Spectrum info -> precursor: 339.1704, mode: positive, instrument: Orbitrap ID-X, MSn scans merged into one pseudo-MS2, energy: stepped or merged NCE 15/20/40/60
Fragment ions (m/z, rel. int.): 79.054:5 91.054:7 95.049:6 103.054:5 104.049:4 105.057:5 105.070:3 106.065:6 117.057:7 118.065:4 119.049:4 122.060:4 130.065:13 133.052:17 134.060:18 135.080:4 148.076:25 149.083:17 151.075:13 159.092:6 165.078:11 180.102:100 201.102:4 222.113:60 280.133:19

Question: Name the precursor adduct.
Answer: [M+H]+
Question: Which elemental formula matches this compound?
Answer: C20H22N2O3
Question: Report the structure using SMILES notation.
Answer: COc1cccc(C(CNC(C)=O)c2c[nH]c3ccccc23)c1OC
